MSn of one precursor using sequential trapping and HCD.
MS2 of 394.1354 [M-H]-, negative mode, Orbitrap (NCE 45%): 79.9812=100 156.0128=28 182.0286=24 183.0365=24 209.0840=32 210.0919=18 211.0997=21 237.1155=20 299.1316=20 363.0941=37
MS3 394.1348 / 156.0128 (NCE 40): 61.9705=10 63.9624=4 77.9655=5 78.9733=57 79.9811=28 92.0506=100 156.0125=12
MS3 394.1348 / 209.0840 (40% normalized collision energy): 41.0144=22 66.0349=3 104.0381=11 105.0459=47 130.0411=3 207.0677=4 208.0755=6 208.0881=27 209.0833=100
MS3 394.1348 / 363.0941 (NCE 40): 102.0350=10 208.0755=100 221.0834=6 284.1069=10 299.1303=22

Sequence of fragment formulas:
C20H20N5O2S-, minus C14H14N4 gives C6H6NO2S-
C20H20N5O2S-, minus C8H11NO2S gives C12H9N4-
C20H20N5O2S-, minus CH5N gives C19H15N4O2S-
1. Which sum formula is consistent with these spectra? C20H21N5O2S
2. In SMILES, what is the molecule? CC(Nc1nc(-c2cccnc2)nc2c1CCC2)c1cccc(S(N)(=O)=O)c1
